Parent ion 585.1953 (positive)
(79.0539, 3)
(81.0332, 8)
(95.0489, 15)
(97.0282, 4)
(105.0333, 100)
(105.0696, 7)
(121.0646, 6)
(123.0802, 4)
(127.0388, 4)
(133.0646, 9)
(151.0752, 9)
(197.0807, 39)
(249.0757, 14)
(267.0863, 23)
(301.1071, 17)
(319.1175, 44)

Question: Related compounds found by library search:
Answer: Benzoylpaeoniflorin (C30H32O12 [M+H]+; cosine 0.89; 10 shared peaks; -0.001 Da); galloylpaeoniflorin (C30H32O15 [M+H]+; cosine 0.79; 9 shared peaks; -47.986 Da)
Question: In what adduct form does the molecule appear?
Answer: [M+H]+
Question: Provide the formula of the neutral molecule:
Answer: C30H32O12
Question: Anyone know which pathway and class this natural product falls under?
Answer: Terpenoids / Monoterpenoids
Question: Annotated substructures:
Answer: ester; lactone; alcohol; glycoside; benzene ring
Question: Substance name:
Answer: Benzoylalbiflorin
Question: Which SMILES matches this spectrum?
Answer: CC12CC(O)C3CC1(OC1OC(COC(=O)c4ccccc4)C(O)C(O)C1O)C3(COC(=O)c1ccccc1)C(=O)O2
Question: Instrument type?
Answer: Orbitrap ID-X
Question: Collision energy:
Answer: merged NCE 15/20/60
